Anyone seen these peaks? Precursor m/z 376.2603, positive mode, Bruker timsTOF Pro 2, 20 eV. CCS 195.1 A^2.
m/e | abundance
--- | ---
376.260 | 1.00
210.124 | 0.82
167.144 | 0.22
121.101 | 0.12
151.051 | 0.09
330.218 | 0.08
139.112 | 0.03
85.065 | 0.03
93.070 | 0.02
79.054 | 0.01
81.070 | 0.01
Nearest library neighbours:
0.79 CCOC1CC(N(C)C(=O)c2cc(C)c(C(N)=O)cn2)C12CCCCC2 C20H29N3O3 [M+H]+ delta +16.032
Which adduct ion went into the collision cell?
[M+H]+
From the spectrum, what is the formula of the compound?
C21H33N3O3
Proposed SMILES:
CCCN(C(=O)c1cn2c(n1)COCC2)C1CC(OCC)C12CCCCC2
